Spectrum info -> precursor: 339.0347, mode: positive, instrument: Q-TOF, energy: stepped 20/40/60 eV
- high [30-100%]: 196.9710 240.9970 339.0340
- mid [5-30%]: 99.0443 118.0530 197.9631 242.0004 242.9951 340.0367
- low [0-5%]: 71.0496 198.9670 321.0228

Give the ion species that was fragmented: [M+H]+
Monoisotopic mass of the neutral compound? 338.0266
Formula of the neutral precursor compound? C14H15BrN2O3
Can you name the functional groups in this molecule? amide, benzene ring, aryl bromide
Q: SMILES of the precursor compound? O=C(Nc1cc(Br)ccc1C1=NCCO1)C1CCOC1
